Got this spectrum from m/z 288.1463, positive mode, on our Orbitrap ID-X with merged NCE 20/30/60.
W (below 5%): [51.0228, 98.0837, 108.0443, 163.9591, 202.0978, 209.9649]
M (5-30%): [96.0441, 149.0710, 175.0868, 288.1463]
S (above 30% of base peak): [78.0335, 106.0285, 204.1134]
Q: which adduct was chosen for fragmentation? [M+H]+. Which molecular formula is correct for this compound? C14H17N5O2. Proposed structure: n1c(CN2CCN(C(=O)c3cccnc3)CC2)noc1C.
